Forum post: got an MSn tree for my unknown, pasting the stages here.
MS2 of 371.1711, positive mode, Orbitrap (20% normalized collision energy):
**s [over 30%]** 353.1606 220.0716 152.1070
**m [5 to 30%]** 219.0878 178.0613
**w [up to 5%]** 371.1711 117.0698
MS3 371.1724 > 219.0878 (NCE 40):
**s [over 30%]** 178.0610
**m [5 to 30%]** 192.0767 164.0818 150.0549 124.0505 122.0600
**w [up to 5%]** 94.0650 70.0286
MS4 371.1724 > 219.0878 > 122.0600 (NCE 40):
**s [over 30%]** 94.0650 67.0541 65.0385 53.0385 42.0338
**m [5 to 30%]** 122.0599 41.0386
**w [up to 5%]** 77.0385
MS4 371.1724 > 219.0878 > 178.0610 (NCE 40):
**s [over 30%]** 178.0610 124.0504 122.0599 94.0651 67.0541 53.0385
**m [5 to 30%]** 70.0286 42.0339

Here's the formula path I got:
C19H23N4O4+ -(C9H12O2)-> C10H11N4O2+ -(C2H3N)-> C8H8N3O2+
ADDUCT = [M+H]+
FORMULA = C19H22N4O4
SMILES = C(O)C(Cc1ccccc1)NC(=O)CCc1c(C)[nH]c2cc(=O)[nH]n2c1=O
